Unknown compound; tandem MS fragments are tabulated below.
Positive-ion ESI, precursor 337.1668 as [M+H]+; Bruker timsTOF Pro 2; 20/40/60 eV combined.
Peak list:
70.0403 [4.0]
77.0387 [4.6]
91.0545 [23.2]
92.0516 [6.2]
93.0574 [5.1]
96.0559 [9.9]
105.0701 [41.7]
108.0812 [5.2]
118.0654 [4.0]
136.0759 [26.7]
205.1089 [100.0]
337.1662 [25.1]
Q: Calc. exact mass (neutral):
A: 336.1586
Q: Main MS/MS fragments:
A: 205.1089 C10H13N4O+; 136.0759 C8H10NO+; 105.0701 C8H9+; 96.0559 C4H6N3+; 91.0545 C7H7+
Q: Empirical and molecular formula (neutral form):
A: C19H20N4O2
Q: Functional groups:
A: amide, benzene ring
Q: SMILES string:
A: O=C(CCc1ccccc1)Nc1cccc(OCCn2cncn2)c1
